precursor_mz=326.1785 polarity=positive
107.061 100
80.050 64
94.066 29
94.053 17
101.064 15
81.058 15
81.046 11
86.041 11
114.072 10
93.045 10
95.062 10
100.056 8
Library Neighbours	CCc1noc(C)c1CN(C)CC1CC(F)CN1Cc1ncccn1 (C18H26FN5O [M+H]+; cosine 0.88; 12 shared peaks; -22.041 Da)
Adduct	[M+H]+
Formula	C18H20FN5
Smiles	N#Cc1ccc(CNCC2CC(F)CN2Cc2ncccn2)cc1
Instrument	Bruker timsTOF Pro 2
Collision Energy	60 eV
Ccs	177.9
